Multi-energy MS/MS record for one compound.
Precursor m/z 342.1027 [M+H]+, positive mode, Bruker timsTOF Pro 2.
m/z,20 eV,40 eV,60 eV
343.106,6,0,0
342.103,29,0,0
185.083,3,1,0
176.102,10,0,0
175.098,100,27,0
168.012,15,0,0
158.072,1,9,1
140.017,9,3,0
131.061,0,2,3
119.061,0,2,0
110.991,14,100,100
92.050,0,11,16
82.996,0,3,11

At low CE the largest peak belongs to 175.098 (C9H11N4+); by high CE, 110.991 (C5H3OS+) is largest.
Determine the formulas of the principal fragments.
175.098 C9H11N4+; 168.012 C7H6NO2S+; 110.991 C5H3OS+; 92.050 C6H6N+; 82.996 C4H3S+
Elemental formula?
C16H15N5O2S
Identify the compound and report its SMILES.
O=C(CNC(=O)c1ccsc1)Nc1cnn(Cc2ccccn2)c1
Known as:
N-{1-[(pyridin-2-yl)methyl]-1H-pyrazol-4-yl}-2-[(thiophen-3-yl)formamido]acetamide
